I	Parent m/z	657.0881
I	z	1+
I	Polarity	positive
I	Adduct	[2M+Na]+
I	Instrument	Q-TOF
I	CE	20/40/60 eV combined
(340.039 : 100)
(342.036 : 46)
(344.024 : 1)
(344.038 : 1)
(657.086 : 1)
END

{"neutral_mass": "317.0489", "formula": "C13H16ClNO4S", "precursor_ion": "C26H32Cl2N2NaO8S2+"}
